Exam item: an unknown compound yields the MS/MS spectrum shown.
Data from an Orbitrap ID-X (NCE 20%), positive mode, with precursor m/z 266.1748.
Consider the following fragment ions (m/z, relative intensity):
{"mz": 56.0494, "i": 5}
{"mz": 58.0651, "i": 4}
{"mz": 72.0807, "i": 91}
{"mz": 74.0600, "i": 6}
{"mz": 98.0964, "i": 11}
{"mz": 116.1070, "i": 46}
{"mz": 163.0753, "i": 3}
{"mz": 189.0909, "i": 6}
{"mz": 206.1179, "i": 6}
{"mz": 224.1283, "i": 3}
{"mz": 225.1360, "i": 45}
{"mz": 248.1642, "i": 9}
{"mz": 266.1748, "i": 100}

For [M+H]+ the neutral molecule weighs 266.1748 - 1.0073 = 265.1675.
The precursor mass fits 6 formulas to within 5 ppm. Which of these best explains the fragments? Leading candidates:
C15H23NO3 -1.0 ppm, 98%
C10H24ClN5O +2.2 ppm, 76%
C9H24N5O2P +2.9 ppm, 76%
Most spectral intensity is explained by C15H23NO3; it sits at -1.0 ppm with RDBE 5.
Consistent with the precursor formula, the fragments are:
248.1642 C15H22NO2+, loss of water (H2O)
225.1360 C12H19NO3+, loss of C3H5
116.1070 C6H14NO+, loss of C9H10O2
98.0964 C6H12N+, loss of C9H12O3
72.0807 C4H10N+, loss of C11H14O3
Chemical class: Benzenoids / Phenol ethers
Everything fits oxprenolol, C15H23NO3, SMILES C=CCOc1ccccc1OCC(O)CNC(C)C.
